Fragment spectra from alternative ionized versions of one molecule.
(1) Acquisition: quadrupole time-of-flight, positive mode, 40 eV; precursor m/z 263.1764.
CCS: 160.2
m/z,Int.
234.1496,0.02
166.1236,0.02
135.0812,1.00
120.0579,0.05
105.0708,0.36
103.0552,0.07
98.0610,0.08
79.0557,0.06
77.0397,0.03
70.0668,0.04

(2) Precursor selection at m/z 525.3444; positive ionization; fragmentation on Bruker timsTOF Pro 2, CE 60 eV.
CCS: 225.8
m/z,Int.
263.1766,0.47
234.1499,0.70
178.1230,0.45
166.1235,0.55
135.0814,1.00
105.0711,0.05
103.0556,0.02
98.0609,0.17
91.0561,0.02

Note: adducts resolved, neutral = 262.1691 from 263.1764 as [M+H]+; 262.1686 from 525.3444 as [2M+H]+.
{"formula": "C15H22N2O2", "fragments": "from the [M+H]+ precursor, 135.0812 C9H11O+, 105.0708 C8H9+, 103.0552 C8H7+, 98.0610 C5H8NO+, 79.0557 C6H7+", "smiles": "COc1ccccc1CCN(C)C(=O)C1CCNC1"}
